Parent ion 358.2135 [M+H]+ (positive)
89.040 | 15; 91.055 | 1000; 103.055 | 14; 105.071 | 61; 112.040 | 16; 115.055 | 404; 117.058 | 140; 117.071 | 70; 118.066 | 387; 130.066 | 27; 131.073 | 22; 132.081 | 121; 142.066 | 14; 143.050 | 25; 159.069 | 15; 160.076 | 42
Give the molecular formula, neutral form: C20H27N3O3
Assigned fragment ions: 118.066 C8H8N+, 115.055 C9H7+, 91.055 C7H7+
Any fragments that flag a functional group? 91.055 = benzyl/tropylium
How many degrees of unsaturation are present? 9
Contained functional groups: amide; tertiary amine; benzene ring; piperidine
Write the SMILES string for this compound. Cc1cc(OCC(=O)NCc2ccc(CN3CCC(C)CC3)cc2)no1
Identify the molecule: 2-[(5-methyl-1,2-oxazol-3-yl)oxy]-N-({4-[(4-methylpiperidin-1-yl)methyl]phenyl}methyl)acetamide
Which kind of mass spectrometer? Bruker timsTOF Pro 2
CE: 60 eV
CCS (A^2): 179.6
